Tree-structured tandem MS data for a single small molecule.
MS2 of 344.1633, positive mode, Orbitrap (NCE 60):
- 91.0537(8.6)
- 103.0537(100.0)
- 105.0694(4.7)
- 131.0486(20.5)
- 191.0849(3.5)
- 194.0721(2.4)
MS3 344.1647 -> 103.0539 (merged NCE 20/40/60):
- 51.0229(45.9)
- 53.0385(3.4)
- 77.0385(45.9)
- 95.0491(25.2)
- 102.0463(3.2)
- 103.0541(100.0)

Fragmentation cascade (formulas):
C23H22NO2+ -(C15H15NO2)-> C8H7+
Adduct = [M+H]+
Formula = C23H21NO2
Smiles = CC(=O)c1cccc(NC(=O)c2ccccc2CCc2ccccc2)c1
